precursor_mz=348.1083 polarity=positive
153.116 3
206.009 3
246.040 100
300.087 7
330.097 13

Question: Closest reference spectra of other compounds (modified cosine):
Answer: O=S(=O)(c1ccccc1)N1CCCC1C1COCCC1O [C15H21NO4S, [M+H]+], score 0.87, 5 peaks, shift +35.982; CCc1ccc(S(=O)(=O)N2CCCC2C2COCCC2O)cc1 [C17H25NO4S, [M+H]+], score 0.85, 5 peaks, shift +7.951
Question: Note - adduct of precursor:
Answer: [M+H]+
Question: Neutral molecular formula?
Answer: C15H19F2NO4S
Question: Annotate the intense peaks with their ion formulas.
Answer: 330.097 C15H18F2NO3S+, 300.087 C14H16F2NO2S+, 246.040 C10H10F2NO2S+
Question: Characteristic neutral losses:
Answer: H2O (water) to 330.097
Question: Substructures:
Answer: alcohol, sulfonamide, benzene ring, pyrrolidine, aryl fluoride
Question: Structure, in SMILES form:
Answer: O=S(=O)(c1cc(F)cc(F)c1)N1CCCC1C1COCCC1O
Question: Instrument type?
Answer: Bruker timsTOF Pro 2
Question: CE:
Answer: 20 eV
Question: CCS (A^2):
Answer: 169.6
